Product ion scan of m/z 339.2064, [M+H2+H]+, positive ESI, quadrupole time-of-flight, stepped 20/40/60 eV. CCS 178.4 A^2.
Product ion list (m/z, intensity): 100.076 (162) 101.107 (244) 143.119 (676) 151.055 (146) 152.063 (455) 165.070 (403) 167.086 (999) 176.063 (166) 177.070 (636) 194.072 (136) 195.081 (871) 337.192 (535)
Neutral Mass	336.1838
Precursor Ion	C21H27N2O2+
Fragments	195.081 C14H11O+, 167.086 C13H11+, 143.119 C7H15N2O+
Formula	C21H24N2O2
Rdbe	11
Groups	amide, benzene ring
Smiles	CC(=O)N1CCCN(C(=O)C2CC2c2ccc3ccccc3c2)CC1
Name	1-{4-[2-(naphthalen-2-yl)cyclopropanecarbonyl]-1,4-diazepan-1-yl}ethan-1-one
